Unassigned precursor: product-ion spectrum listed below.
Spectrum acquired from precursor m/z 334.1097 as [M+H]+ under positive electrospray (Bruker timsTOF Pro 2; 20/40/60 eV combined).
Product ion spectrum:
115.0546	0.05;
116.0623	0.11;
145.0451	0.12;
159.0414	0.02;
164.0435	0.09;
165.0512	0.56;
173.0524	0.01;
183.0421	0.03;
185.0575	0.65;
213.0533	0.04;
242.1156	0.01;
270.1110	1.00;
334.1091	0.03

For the [M+H]+ case the neutral comes to 334.1097 - 1.0073 = 333.1024 Da.
Taking C15H18F3NO2S from the 64 candidates at 10 ppm (+4.2 ppm error, RDBE 6).
Breaking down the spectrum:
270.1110 C14H15F3NO+, loss of CH4OS
185.0575 C10H8F3+, loss of C5H11NO2S
183.0421 C10H6F3+, loss of C5H13NO2S
165.0512 C10H7F2+, loss of C5H12FNO2S
164.0435 C10H6F2+, loss of C5H13FNO2S
145.0451 C10H6F+, loss of C5H13F2NO2S
116.0623 C9H8+, loss of C6H11F3NO2S
115.0546 C9H7+, loss of C6H12F3NO2S
So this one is N-(2-methanesulfinylpropyl)-1-[3-(trifluoromethyl)phenyl]cyclopropane-1-carboxamide, C15H18F3NO2S, with SMILES CC(CNC(=O)C1(c2cccc(C(F)(F)F)c2)CC1)S(C)=O.
Isomers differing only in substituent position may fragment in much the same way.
